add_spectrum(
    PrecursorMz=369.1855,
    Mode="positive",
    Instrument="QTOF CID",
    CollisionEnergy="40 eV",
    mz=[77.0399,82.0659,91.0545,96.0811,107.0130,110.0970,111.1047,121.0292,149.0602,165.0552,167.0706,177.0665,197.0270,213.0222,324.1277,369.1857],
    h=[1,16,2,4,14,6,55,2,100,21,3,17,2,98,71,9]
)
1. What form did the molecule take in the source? [M+H]+
2. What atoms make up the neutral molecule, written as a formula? C18H28N2O4S
3. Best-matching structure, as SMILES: CN(C)CCC1CCN(S(=O)(=O)c2ccc3c(c2)OCCCO3)CC1
